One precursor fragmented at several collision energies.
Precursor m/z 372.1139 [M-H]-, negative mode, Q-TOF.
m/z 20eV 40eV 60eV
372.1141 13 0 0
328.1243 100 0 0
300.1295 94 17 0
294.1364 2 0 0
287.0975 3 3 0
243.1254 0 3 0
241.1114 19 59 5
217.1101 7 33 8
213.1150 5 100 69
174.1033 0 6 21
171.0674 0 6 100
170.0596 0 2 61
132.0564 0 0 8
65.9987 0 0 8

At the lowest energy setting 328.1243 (C16H18N5OS-) is the base peak; at the highest, 171.0674 (C9H7N4-) is.
Q: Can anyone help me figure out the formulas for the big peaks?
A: 328.1243 C16H18N5OS-, 300.1295 C15H18N5S-, 217.1101 C11H13N4O-, 213.1150 C12H13N4-, 174.1033 C10H12N3-, 171.0674 C9H7N4-
Q: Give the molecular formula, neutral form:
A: C17H19N5O3S
Q: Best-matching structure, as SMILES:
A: Cc1cc(C(=O)NCCc2nc(C(=O)O)cs2)c2cnn(C(C)C)c2n1
Q: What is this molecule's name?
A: 2-(2-{[6-methyl-1-(propan-2-yl)-1H-pyrazolo[3,4-b]pyridin-4-yl]formamido}ethyl)-1,3-thiazole-4-carboxylic acid
